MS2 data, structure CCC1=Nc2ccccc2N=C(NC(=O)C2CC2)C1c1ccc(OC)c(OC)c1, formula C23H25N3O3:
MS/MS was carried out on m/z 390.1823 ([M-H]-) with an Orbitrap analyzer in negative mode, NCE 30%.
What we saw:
146.0235 : 9; 161.0469 : 100; 175.0861 : 2 "C10H11N2O-"; 176.0702 : 18 "C10H10NO2-"
